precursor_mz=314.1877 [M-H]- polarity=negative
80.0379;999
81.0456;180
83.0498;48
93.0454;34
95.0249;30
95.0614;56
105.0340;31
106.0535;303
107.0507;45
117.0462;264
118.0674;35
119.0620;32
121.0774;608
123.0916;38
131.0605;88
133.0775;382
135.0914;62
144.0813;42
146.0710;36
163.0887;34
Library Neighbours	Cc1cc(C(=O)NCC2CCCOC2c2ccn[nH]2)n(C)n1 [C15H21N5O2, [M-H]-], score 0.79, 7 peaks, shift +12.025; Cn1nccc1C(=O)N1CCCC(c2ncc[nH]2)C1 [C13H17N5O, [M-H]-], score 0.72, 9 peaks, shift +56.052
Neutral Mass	315.1947
Formula	C18H25N3O2
Groups	alcohol; secondary amine; benzene ring; pyrazole
Smiles	c1ccc(C(C)NCC2CCCOC2c2ccn[nH]2)cc1CO
Instrument	Bruker timsTOF Pro 2
Collision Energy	60 eV
Ccs	176.2
